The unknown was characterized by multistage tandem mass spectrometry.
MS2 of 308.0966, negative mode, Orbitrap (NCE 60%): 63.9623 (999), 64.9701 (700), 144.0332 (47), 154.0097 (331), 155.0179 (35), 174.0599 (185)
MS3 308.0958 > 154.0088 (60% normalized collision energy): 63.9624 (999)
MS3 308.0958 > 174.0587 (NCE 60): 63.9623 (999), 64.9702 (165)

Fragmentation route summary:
C15H18NO4S- -(C8H12NO2)-> C7H6O2S-
C15H18NO4S- -(C8H6O2)-> C7H12NO2S-
Q: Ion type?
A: [M-H]-
Q: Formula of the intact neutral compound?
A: C15H19NO4S
Q: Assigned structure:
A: CC1=CC(C)CN(S(=O)(=O)c2ccc(C(=O)O)c(C)c2)C1
